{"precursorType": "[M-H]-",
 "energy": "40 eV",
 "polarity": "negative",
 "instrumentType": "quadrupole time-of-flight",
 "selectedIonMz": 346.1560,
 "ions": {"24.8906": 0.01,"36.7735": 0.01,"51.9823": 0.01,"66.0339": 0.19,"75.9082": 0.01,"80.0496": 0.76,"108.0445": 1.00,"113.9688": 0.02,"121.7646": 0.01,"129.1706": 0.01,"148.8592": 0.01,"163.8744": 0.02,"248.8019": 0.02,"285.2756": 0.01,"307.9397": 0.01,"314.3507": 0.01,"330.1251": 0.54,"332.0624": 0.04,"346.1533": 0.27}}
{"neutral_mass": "347.1634", "candidate_formulas": "C21H21N3O2 (-0.3 ppm), C12H27ClFN3O5 (+2.7 ppm), C17H17N9 (+7.4 ppm); 49 CHNOPSFCl formulas within 10 ppm", "formula": "C21H21N3O2", "smiles": "CN(C)c1ccc(-c2cccc(NC(=O)c3ccn(C)c(=O)c3)c2)cc1", "name": "N-[4'-(dimethylamino)-[1,1'-biphenyl]-3-yl]-1-methyl-2-oxo-1,2-dihydropyridine-4-carboxamide"}
